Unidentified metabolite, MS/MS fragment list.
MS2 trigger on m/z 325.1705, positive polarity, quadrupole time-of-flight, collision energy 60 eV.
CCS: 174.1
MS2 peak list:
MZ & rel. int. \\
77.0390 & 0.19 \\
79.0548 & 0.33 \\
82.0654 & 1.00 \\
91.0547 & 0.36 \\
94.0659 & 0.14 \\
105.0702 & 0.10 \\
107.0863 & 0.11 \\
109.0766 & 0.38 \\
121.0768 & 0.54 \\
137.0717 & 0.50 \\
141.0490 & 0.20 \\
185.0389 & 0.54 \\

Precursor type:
[M+H]+
Candidate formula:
C15H24N4O2S
Proposed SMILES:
NCC12CCC(CC1)CN2S(=O)(=O)c1cn2c(n1)CCCC2
